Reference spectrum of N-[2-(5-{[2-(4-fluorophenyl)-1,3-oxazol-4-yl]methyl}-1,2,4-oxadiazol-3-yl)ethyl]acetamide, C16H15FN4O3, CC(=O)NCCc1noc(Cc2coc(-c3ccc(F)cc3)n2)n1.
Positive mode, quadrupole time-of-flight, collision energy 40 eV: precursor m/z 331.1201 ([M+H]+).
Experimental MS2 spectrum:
≤ 5 %: 178.0666
5–30 %: 83.0129, 112.0508, 121.0452, 123.0244, 128.0822, 148.0562, 154.0614, 176.0509
> 30 %: 86.0714, 204.0464
Collision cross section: 169.2
